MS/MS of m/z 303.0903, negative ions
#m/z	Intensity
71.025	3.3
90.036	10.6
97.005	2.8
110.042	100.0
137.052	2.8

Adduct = [M-H]-
Formula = C14H13FN4O3
Fragments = 110.042 C6H5FN-, 71.025 C2H3N2O-
Rdbe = 10
Name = N-[(3-cyclopropyl-1,2,4-oxadiazol-5-yl)methyl]-N'-(3-fluorophenyl)ethanediamide
Smiles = O=C(NCc1nc(C2CC2)no1)C(=O)Nc1cccc(F)c1
Instrument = Bruker timsTOF Pro 2
Collision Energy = 40 eV
Ccs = 177.3
